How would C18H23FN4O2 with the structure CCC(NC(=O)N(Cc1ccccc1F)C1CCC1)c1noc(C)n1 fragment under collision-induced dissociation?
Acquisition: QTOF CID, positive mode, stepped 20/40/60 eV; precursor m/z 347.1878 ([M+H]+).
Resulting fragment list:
[206.0984,7]; [180.1191,6]; [109.0457,100]; [83.0295,5]
